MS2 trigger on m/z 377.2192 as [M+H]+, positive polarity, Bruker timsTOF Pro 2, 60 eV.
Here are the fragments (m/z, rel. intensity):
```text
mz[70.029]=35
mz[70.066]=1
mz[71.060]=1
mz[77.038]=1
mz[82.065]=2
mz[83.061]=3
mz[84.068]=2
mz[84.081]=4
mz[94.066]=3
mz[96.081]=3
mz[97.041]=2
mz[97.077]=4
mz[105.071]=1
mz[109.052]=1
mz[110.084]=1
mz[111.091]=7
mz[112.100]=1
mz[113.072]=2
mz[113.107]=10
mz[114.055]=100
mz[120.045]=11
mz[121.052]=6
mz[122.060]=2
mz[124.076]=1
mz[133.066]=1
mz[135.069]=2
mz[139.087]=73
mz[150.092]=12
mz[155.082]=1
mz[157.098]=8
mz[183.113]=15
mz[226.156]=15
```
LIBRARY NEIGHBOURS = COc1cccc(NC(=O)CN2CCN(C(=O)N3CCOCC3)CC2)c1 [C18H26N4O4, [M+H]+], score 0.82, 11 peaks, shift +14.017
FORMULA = C19H28N4O4
GROUPS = amide; methoxy; tertiary amine; urea; benzene ring; piperazine; morpholine
NAME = N-(2-methoxyphenyl)-2-[4-(morpholine-4-carbonyl)piperazin-1-yl]propanamide
SMILES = COc1ccccc1NC(=O)C(C)N1CCN(C(=O)N2CCOCC2)CC1
